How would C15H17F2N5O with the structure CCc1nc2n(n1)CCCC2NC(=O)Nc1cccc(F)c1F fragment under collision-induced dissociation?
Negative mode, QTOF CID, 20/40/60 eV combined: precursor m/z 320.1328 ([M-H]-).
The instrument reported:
128.032 / 100 = C6H4F2N-, 108.026 / 7, 88.019 / 4 = C6H2N-, 320.137 / 2
CCS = 179.3
